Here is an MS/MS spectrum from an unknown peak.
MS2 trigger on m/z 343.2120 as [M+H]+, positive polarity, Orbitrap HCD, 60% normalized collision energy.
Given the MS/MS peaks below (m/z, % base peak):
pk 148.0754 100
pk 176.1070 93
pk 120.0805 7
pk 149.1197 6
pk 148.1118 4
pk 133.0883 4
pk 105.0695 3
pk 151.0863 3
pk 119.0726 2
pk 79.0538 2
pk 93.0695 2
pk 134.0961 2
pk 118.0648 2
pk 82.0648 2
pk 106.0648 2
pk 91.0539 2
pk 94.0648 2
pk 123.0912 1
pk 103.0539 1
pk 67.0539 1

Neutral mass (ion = [M+H]+): 343.2120 - 1.0073 = 342.2047 Da.
How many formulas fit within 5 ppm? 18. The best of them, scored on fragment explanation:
C14H27ClN8 0.0 ppm, 58%
C12H23FN10O +2.0 ppm, 100%
C19H26N4O2 -2.5 ppm, 100%
Coverage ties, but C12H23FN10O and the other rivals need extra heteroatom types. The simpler C19H26N4O2 is right (-2.5 ppm; RDBE 9).
Fragment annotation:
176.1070 C11H14NO+, loss of C8H13N3O
149.1197 C10H15N+, loss of C9H12N3O2
148.1118 C10H14N+, loss of C9H13N3O2
148.0754 C9H10NO+, loss of C10H17N3O
120.0805 C8H10N+, loss of C11H17N3O2
Fragment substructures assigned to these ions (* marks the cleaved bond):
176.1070 *C(=O)c1ccc(N(CC)CC)cc1
149.1197 *c1ccc(N(CC)CC)cc1
148.1118 *c1ccc(N(CC)CC)cc1
Our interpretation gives 3-{1-[4-(DIETHYLAMINO)BENZOYL]PIPERIDIN-4-YL}-1,2-OXAZOL-5-AMINE (C19H26N4O2): C1CN(C(=O)c2ccc(N(CC)CC)cc2)CCC1c1cc(N)on1
